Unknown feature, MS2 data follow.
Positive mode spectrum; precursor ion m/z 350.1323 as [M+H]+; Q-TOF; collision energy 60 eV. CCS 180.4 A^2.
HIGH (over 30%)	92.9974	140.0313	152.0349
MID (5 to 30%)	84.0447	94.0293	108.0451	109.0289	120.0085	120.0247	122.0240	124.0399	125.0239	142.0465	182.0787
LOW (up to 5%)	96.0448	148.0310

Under [M+H]+, neutral M equals 350.1323 - 1.0073 = 349.1250 Da.
Formula: C17H17F2N3O3, +3.5 ppm, RDBE 10 (one of 75 candidates at 10 ppm).
Peak-by-peak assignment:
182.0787 C10H10F2N+, loss of C7H8N2O3
152.0349 C7H6NO3+, loss of C10H12F2N2
142.0465 C7H6F2N+, loss of C10H12N2O3
140.0313 C7H4F2N+, loss of C10H14N2O3
124.0399 C6H6NO2+, loss of C11H12F2N2O
122.0240 C6H4NO2+, loss of C11H14F2N2O
120.0085 C6H2NO2+, loss of C11H16F2N2O
109.0289 C6H5O2+, loss of C11H13F2N3O
92.9974 C5HO2+, loss of C12H17F2N3O
Proposed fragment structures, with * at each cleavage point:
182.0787 *C1CCN(c2c(F)cccc2F)C1
152.0349 *C(=O)c1c[nH]c(=O)cc1OC
124.0399 *c1c[nH]c(=O)cc1OC
122.0240 *c1c[nH]c(=O)cc1OC
The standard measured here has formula C17H17F2N3O3 and structure COc1cc(=O)[nH]cc1C(=O)NC1CCN(c2c(F)cccc2F)C1.
